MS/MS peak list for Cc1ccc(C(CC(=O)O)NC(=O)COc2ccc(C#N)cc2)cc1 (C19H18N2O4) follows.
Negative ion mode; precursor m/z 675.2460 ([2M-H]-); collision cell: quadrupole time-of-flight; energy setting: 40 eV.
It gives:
STRONG [above 30% of base peak] | 337.1197 [C19H17N2O4-]
MEDIUM [5-30%] | 117.0462	118.0301 [C7H4NO-]	175.0511 [C9H7N2O2-]
CCS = 252.0
